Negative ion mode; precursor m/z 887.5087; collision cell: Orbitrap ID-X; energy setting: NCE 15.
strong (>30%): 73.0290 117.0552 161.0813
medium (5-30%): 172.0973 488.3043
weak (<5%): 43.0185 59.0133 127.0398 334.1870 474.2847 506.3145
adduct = [M+HCOO]-
formula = C43H74N2O14
class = Organooxygen compounds / Carbohydrates and carbohydrate conjugates
name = Spiramycin
smiles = COC1C(O)CC(=O)OC(C)CC=CC=CC(OC2CCC(N(C)C)C(C)O2)C(C)CC(CC=O)C1OC1OC(C)C(OC2CC(C)(O)C(O)C(C)O2)C(N(C)C)C1O
main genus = Streptomyces
